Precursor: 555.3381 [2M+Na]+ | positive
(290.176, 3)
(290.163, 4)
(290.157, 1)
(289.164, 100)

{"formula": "C13H22N4O2", "instrument": "Bruker timsTOF Pro 2", "collision_energy": "20 eV", "ccs": "241.5"}
